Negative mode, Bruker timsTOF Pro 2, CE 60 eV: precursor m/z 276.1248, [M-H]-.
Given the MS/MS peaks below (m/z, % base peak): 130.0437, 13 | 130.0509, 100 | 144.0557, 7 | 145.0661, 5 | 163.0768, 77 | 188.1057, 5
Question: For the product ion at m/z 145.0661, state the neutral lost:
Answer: C5H9NO3
Question: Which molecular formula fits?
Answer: C15H19NO4
Question: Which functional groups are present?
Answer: carboxylic acid; amide; benzene ring; morpholine
Question: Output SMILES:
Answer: CC(CC(=O)N1CCOCC1C(=O)O)c1ccccc1
Question: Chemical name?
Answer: 4-(3-phenylbutanoyl)morpholine-3-carboxylic acid
